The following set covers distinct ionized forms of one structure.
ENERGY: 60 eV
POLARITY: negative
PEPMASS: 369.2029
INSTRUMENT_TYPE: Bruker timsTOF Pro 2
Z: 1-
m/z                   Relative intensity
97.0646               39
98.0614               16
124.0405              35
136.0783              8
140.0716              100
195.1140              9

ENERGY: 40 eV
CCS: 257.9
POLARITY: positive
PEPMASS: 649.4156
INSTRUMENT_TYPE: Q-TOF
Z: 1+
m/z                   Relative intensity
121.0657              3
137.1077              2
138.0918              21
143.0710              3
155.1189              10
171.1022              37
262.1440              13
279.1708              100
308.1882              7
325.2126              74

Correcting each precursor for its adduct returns 324.2047 from 369.2029 as [M+HCOO]-; 324.2042 from 649.4156 as [2M+H]+.
Formula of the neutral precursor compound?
C17H28N2O4
Can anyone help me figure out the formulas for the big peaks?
from the [2M+H]+ precursor, 325.2126 C17H29N2O4+, 279.1708 C15H23N2O3+, 262.1440 C15H20NO3+, 171.1022 C9H15O3+, 138.0918 C8H12NO+
Output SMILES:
CCOC(=O)CC(C)(C)CC(=O)NC1CCC(=O)NC1C1CC1
